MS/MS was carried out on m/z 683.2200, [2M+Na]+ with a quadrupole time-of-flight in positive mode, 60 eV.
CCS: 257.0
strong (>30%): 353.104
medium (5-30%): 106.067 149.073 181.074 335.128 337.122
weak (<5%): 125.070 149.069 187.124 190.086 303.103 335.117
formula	C16H18N4O2S
fragments	353.104 C16H18N4NaO2S+, 181.074 C10H10N2Na+
smiles	Cc1cccc(-n2ccnc2S(=O)(=O)CCCc2cn[nH]c2)c1
